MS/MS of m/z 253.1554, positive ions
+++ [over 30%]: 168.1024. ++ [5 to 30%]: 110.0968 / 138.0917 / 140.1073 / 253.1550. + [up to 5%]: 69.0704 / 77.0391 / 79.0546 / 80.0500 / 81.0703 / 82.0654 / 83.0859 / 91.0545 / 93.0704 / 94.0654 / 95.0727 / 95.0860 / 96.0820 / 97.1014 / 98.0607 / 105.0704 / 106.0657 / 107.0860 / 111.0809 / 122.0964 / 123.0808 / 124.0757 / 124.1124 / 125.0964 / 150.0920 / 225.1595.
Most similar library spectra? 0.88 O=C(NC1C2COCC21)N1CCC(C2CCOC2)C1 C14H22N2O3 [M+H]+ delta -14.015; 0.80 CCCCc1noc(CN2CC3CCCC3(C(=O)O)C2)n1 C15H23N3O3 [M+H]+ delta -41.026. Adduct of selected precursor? [M+H]+. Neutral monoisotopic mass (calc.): 252.1474. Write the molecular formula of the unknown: C13H20N2O3. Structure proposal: C12COCC1N(C(=O)C(=O)NC1CC1)CC2(C)C. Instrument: Bruker timsTOF Pro 2. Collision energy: 20/40/60 eV combined.
